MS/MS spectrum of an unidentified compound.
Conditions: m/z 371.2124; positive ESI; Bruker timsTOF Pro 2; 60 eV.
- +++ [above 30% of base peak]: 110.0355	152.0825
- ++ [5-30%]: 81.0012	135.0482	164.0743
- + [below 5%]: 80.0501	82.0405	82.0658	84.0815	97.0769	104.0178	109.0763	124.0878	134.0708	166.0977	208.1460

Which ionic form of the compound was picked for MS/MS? [M+H]+
Monoisotopic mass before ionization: 370.2039
Best-matching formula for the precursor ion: C17H31N4O3S+
Deduce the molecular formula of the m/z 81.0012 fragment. CH5O2S+
The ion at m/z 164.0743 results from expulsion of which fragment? C11H17N3O
Suggest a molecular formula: C17H30N4O3S
Can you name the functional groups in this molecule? urea; pyrazole
Predicted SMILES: CC(C)Cn1ncc(NC(=O)N2CCS(=O)(=O)CC(C)C2)c1C(C)C
Title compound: 6-methyl-N-[1-(2-methylpropyl)-5-(propan-2-yl)-1H-pyrazol-4-yl]-1,1-dioxo-1lambda6,4-thiazepane-4-carboxamide
